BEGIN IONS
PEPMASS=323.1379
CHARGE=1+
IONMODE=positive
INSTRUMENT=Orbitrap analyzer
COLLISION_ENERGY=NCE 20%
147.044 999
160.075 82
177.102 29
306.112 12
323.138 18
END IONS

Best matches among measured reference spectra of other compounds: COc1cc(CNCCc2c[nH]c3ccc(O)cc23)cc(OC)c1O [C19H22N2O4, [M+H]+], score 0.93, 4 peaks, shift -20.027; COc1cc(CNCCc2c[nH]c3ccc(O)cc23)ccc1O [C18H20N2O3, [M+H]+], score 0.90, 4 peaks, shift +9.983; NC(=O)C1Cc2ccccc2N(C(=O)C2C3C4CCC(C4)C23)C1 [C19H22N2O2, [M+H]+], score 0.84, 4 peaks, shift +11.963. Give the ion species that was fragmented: [M+H]+. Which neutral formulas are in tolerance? C17H20F2N2S (-2.8 ppm), C19H18N2O3 (-3.5 ppm), C12H23N2O6P (+3.9 ppm), C15H14N8O (+4.9 ppm); 24 CHNOPSFCl formulas within 5 ppm. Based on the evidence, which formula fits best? C19H18N2O3. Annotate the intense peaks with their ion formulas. 160.075 C10H10NO+; 147.044 C9H7O2+. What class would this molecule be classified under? Organoheterocyclic compounds > Indoles and derivatives. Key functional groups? amide, phenol, benzene ring, indole. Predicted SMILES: O=C(C=Cc1ccc(O)cc1)NCCc1c[nH]c2ccc(O)cc12. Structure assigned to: N-(p-Coumaroyl) Serotonin.
